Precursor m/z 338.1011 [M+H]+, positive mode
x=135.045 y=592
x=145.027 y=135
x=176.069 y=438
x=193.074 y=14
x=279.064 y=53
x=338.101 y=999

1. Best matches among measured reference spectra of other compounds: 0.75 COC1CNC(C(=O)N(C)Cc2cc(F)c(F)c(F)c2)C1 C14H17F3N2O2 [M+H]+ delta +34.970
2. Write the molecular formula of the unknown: C17H14F3NO3
3. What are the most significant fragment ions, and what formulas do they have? 176.069 C8H9F3N+, 145.027 C7H4F3+
4. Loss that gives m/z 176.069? C9H6O3
5. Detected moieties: amide, benzene ring, aryl fluoride
6. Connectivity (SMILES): c1c(CN(C)C(=O)Cc2ccc3c(c2)OCO3)cc(F)c(F)c1F
7. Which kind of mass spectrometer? Bruker timsTOF Pro 2
8. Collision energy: 20 eV
